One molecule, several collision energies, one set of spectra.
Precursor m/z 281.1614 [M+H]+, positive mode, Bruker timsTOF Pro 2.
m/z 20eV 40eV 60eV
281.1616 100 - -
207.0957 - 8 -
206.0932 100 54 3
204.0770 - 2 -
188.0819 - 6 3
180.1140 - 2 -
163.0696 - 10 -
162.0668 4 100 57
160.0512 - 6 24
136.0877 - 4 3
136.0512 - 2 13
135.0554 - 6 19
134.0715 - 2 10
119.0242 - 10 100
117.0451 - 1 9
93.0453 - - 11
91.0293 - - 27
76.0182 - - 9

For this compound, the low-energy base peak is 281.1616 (C13H21N4O3+) and the high-energy base peak is 119.0242 (C6H3N2O+).
List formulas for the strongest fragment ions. 206.0932 C10H12N3O2+, 162.0668 C8H8N3O+, 160.0512 C8H6N3O+, 136.0512 C6H6N3O+, 135.0554 C7H7N2O+, 119.0242 C6H3N2O+, 93.0453 C5H5N2+, 91.0293 C5H3N2+. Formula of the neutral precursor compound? C13H20N4O3. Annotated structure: CC(O)CNC(=O)Nc1ccc(N2CCOCC2)nc1.
